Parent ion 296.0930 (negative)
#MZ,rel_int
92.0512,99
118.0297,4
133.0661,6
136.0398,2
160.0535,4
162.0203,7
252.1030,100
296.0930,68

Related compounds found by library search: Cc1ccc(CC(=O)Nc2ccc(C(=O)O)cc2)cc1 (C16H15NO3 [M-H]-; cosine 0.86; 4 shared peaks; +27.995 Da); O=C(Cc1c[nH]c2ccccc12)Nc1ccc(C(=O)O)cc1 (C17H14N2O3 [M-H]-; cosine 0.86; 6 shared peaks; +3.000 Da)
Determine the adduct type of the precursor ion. [M-H]-
Possible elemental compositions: C17H15NO4 (+0.6 ppm), C11H21Cl2N3O2 (-2.7 ppm), C18H11N5 (-3.9 ppm); 37 CHNOPSFCl formulas within 10 ppm
Formula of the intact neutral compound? C17H15NO4
Which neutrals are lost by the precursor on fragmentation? CO2 (carbon dioxide) to 252.1030
Can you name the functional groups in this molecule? carboxylic acid; amide; benzene ring
What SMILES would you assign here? O=C(Cc1ccc2c(c1)CCO2)Nc1ccc(C(=O)O)cc1
Instrument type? Bruker timsTOF Pro 2
Collision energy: 20/40/60 eV combined
CCS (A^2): 166.8
